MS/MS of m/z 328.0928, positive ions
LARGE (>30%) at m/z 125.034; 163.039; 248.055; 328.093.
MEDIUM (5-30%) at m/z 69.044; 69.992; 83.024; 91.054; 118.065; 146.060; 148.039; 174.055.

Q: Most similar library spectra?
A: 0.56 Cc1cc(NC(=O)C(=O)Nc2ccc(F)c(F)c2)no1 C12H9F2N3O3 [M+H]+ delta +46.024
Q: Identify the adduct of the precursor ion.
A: [M+H]+
Q: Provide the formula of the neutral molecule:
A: C16H13N3O5
Q: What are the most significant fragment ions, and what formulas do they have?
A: 174.055 C10H8NO2+, 148.039 C8H6NO2+, 146.060 C9H8NO+, 125.034 C5H5N2O2+, 91.054 C7H7+, 83.024 C3H3N2O+, 69.044 C3H5N2+
Q: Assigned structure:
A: Cc1cc(NC(=O)c2cc(-c3ccc4c(c3)OCCO4)on2)no1
Q: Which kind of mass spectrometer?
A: Orbitrap ID-X
Q: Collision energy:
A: merged NCE 20/30/60
